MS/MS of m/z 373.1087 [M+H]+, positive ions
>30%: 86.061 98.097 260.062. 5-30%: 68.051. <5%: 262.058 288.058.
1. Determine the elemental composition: C17H22Cl2N2O3
2. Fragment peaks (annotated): 260.062 C12H16Cl2NO+; 98.097 C6H12N+; 86.061 C4H8NO+; 68.051 C4H6N+
3. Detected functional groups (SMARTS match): amide, alcohol, secondary amine, benzene ring, piperidine, pyrrolidine, aryl chloride
4. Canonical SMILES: O=C(C1CC(O)CN1)N1CCC(COc2cc(Cl)cc(Cl)c2)CC1
5. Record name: 5-{4-[(3,5-dichlorophenoxy)methyl]piperidine-1-carbonyl}pyrrolidin-3-ol
6. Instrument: Bruker timsTOF Pro 2
7. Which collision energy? 40 eV
8. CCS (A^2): 192.8
